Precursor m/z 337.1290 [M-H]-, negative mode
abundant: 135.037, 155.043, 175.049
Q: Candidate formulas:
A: C16H17F3N4O (+2.5 ppm), C16H25F3S2 (+3.8 ppm), C21H22O2S (+6.6 ppm); 56 CHNOPSFCl formulas within 10 ppm
Q: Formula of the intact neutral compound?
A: C16H17F3N4O
Q: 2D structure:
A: Cc1cc(NC(=O)NCCc2cccnc2C)cnc1C(F)(F)F
Q: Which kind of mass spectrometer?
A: Bruker timsTOF Pro 2
Q: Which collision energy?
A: 40 eV
Q: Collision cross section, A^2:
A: 181.4
